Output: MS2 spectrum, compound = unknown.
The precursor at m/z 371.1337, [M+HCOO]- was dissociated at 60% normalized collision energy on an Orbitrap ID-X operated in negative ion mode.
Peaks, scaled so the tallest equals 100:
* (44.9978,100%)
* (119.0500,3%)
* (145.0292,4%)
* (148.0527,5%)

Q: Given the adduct [M+HCOO]-, what is the neutral mass? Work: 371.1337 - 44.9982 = 326.1355 Da.
My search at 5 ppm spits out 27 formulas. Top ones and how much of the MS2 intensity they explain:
C13H14N10O +0.9 ppm, 100%
C13H22N6S2 +2.3 ppm, 100%
C16H22O7 -3.2 ppm, 100%
Rather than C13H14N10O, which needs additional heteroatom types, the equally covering C16H22O7 is selected (-3.2 ppm, RDBE 6).
Product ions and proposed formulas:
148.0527 C9H8O2-, loss of C8H15O7
145.0292 C9H5O2-, loss of C8H18O7
119.0500 C8H7O-, loss of C9H16O8
44.9978 CHO2-, loss of C16H22O7
Pieces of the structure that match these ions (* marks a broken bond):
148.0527 *Oc1ccc(CC=C)cc1O*
145.0292 *Oc1ccc(CC=C)cc1O*
119.0500 *Cc1ccc(*)c(OC)c1
Compound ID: Eugenyl glucoside; molecular formula C16H22O7; SMILES C=CCc1ccc(OC2OC(CO)C(O)C(O)C2O)c(OC)c1
Class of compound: Carbohydrates and carbohydrate conjugates
Name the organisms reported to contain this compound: Sedum sarmentosum, Salvia officinalis, Helichrysum arenarium, Celosia argentea, among others
